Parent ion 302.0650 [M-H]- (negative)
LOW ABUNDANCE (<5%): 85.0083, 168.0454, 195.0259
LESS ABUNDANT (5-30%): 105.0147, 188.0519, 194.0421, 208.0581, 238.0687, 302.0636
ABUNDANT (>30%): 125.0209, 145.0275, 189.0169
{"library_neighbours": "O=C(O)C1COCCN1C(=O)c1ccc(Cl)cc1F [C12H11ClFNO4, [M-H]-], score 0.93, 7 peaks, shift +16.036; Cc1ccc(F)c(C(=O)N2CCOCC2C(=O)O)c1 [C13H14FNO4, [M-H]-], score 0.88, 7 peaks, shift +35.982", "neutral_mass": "303.0718", "formula": "C13H12F3NO4", "smiles": "FC(F)c1ccc(C(=O)N2CCOCC2C(=O)O)c(F)c1", "instrument": "Bruker timsTOF Pro 2", "collision_energy": "20/40/60 eV combined", "ccs": "165.3"}
